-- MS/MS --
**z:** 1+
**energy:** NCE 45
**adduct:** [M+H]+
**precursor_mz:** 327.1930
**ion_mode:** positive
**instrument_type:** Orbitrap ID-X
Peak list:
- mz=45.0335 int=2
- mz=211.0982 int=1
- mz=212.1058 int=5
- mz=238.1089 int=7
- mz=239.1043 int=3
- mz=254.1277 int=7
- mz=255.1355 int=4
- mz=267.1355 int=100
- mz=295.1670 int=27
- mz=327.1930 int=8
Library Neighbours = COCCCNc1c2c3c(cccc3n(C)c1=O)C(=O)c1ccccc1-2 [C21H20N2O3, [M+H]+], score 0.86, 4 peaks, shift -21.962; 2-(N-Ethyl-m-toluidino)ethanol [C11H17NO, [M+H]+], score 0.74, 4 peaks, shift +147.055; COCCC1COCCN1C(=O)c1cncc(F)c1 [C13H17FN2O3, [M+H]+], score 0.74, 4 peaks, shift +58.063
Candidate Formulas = C17H22N6O (+0.7 ppm), C14H31FN2OS2 (-1.4 ppm), C17H30N2S2 (+2.1 ppm), C22H24F2 (+3.4 ppm); 18 CHNOPSFCl formulas within 5 ppm
Formula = C17H22N6O
Smiles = COCCCNc1nc(Nc2ccccc2C)c2cnn(C)c2n1
